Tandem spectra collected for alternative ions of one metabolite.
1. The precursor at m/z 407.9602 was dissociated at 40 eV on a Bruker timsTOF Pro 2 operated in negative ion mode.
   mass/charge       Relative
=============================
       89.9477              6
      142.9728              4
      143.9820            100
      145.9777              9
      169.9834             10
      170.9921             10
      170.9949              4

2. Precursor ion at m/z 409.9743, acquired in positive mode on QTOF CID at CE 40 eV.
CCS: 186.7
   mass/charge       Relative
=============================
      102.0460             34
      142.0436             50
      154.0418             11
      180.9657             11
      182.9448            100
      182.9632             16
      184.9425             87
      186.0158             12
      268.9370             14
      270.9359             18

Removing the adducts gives 408.9675 from 407.9602 as [M-H]-, 408.9670 from 409.9743 as [M+H]+.
Which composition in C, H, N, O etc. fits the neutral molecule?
C14H12BrN5OS2
Give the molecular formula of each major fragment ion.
from the [M-H]- precursor, 169.9834 C5H4N3S2-; 143.9820 C4H4N2S2-; 142.9728 C4H3N2S2-
Deduced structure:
Brc1ccccc1-c1nnc(CSc2nnc(NC3CC3)s2)o1
